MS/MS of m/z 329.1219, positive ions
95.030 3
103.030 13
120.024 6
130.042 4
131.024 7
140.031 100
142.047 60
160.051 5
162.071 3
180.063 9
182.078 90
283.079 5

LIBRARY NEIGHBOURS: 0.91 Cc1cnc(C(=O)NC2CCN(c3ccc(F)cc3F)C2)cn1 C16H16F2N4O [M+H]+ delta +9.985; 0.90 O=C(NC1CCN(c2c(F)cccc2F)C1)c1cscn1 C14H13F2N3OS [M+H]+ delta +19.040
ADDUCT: [M+H]+
FORMULA: C17H14F2N4O
FRAGMENTS: 283.079 C15H9F2N4+, 182.078 C10H10F2N+, 180.063 C10H8F2N+, 142.047 C7H6F2N+, 140.031 C7H4F2N+, 131.024 C7H3N2O+, 120.024 C7H3FN+, 103.030 C6H3N2+
SMILES: N#Cc1ccc(C(=O)NC2CCN(c3c(F)cccc3F)C2)nc1
INSTRUMENT: Bruker timsTOF Pro 2
COLLISION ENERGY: 40 eV
CCS: 174.7
